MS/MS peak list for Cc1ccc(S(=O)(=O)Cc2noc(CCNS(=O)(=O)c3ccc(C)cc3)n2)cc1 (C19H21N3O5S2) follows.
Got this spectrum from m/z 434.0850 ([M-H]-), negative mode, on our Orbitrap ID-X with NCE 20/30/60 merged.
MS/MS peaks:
>30% at m/z 83.0244, 251.0484, 187.0866.
5-30% at m/z 194.0272, 145.0763, 130.0655, 155.0164.
<5% at m/z 154.0086, 434.0812, 63.9618, 56.0136.
